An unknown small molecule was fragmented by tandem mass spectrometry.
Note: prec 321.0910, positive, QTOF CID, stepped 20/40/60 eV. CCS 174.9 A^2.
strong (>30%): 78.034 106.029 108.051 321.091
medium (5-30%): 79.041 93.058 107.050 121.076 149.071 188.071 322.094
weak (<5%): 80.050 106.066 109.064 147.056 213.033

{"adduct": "[M+H]+", "precursor_ion": "C15H17N2O4S+", "fragments": "149.071 C8H9N2O+, 147.056 C8H7N2O+, 121.076 C7H9N2+, 107.050 C7H7O+, 106.029 C6H4NO+, 93.058 C6H7N+, 80.050 C5H6N+, 78.034 C5H4N+", "formula": "C15H16N2O4S", "groups": "amide, pyridine, furan", "smiles": "Cc1ccc(C2CS(=O)(=O)CCN2C(=O)c2cccnc2)o1"}
